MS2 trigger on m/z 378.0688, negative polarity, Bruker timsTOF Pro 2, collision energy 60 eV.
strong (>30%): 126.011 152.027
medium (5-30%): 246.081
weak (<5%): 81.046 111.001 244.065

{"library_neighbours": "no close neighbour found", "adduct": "[M-H]-", "formula": "C17H18ClN3O3S", "smiles": "c12[nH]ncc1CC(NC(=O)C1(S(=O)(=O)c3ccc(Cl)cc3)CC1)CC2"}
